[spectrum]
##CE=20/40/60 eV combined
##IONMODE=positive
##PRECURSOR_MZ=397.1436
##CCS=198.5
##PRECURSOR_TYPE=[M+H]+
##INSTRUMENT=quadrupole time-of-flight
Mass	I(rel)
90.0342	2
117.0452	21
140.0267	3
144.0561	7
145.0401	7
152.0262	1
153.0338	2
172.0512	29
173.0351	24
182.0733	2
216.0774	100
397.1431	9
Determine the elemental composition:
C21H21ClN4O2
Annotated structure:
CC1(C)CN(c2ccc(Cl)cc2)CCN1C(=O)c1coc(-c2cccnc2)n1
